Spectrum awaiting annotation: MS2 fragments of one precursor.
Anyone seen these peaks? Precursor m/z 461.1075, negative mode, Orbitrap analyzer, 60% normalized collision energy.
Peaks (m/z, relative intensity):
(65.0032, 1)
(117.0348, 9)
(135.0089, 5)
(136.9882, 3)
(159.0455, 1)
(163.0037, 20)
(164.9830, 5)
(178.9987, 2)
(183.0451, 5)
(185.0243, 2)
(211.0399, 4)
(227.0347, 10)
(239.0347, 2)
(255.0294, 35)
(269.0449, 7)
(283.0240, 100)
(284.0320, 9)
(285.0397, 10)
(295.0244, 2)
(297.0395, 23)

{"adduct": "[M-H]-", "formula": "C22H22O11", "smiles": "COc1c(OC2OC(CO)C(O)C(O)C2O)cc2oc(-c3ccc(O)cc3)cc(=O)c2c1O", "name": "Homoplantaginin", "reported_from": "Salvia rosmarinus, Scutellaria albida, Salvia officinalis and 9 more"}
